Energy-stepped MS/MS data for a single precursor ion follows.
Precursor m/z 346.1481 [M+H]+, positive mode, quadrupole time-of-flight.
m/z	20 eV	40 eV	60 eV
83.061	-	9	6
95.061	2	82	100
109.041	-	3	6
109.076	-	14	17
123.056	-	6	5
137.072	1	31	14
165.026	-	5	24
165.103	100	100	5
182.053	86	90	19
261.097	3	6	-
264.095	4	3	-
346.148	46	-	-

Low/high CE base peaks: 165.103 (C9H13N2O+) / 95.061 (C5H7N2+).
Base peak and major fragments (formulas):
182.053 C8H6F2N3+; 165.103 C9H13N2O+; 165.026 C8H3F2N2+; 137.072 C7H9N2O+; 109.076 C6H9N2+; 95.061 C5H7N2+
Provide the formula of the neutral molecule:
C17H17F2N5O
Please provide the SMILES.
c12cc(F)c(F)cc1c(NC1CCCOC1c1cnn(C)c1)ncn2
Known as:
6,7-difluoro-N-[(2R,3S)-2-(1-methyl-1H-pyrazol-4-yl)oxan-3-yl]quinazolin-4-amine
